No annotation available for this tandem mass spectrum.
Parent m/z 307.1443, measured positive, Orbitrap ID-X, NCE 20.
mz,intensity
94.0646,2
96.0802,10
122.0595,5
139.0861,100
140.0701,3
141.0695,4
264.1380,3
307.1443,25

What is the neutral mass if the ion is [M+H]+? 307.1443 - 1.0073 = 306.1370 Da.
Formula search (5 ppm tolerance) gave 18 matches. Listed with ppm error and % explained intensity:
C10H20FN6O2P +0.3 ppm, 100%
C19H18N2O2 +0.6 ppm, 100%
C9H16F2N8O2 +1.9 ppm, 100%
C16H19FN2O3 -3.1 ppm, 100%
Tie-break: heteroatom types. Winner C19H18N2O2 (+0.6 ppm, RDBE 12); runner-up C9H16F2N8O2 needs more element kinds.
Assigned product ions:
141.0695 C11H9+, loss of C8H10N2O2
139.0861 C7H11N2O+, loss of C12H8O
122.0595 C7H8NO+, loss of C12H11NO
96.0802 C6H10N+, loss of C13H9NO2
Possible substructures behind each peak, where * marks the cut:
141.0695 *Cc1cccc2ccccc12
139.0861 *Nc1onc2c1CCCC2
122.0595 *c1onc2c1CCCC2
Formula C19H18N2O2 - structure O=C(Cc1cccc2ccccc12)Nc1onc2c1CCCC2.
